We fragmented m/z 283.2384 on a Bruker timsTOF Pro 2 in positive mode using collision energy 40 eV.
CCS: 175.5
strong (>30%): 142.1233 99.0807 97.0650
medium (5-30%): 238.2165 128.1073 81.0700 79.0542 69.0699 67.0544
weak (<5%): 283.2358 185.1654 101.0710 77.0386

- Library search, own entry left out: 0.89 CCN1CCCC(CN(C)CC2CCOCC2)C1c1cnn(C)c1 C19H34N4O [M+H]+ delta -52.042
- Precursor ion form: [M+H]+
- If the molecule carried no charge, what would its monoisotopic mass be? 282.2307
- Formulas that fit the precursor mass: C16H30N2O2 (+1.4 ppm), C9H27FN8O (+6.9 ppm)
- Formula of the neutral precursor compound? C16H30N2O2
- Proposed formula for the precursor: C16H31N2O2+
- Exercise: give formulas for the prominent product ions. 142.1233 C8H16NO+, 99.0807 C6H11O+, 97.0650 C6H9O+
- Contained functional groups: amide, tertiary amine
- Resolved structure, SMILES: NC(=O)CN(CCC1CCCCC1)CC1CCOCC1
